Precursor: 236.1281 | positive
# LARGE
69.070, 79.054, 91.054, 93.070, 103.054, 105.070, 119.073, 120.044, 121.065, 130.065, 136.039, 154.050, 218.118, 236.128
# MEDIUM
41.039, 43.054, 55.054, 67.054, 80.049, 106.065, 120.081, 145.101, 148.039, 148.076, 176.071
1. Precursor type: [M+H]+
2. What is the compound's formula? C13H17NO3
3. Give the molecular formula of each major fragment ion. 218.118 C13H16NO2+; 154.050 C7H8NO3+; 136.039 C7H6NO2+; 130.065 C9H8N+; 120.044 C7H6NO+
4. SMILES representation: CC(C)C1CCc2[nH]c(=O)c(C(=O)O)cc2C1
5. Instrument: Orbitrap ID-X
6. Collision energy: NCE 60%
